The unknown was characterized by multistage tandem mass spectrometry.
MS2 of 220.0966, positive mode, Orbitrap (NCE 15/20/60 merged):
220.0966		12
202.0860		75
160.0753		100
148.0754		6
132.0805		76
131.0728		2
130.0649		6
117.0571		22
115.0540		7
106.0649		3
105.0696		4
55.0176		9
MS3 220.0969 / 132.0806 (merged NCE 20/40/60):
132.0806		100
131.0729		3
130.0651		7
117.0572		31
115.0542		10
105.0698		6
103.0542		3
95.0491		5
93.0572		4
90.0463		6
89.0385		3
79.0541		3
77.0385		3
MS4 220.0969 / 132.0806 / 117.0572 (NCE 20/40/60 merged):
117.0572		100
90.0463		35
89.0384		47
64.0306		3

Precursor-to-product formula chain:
C12H14NO3+, minus C3H4O3 gives C9H10N+, minus CH3 gives C8H7N+
1. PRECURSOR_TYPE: [M+H]+
2. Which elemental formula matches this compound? C12H13NO3
3. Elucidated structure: O=C(O)CCN1C(=O)CCc2ccccc21
